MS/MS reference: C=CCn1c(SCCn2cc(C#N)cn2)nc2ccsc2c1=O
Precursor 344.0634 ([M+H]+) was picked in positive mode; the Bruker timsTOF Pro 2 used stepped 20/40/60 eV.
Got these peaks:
94.041 5 C4H4N3+
95.991 3
120.056 15
124.022 3
136.022 4
138.002 3
150.997 19
152.017 24
164.018 5
167.958 23
191.028 11
192.043 5
208.985 7
209.992 4
211.000 65
212.996 7
223.000 7
251.031 100
253.027 10
344.064 39
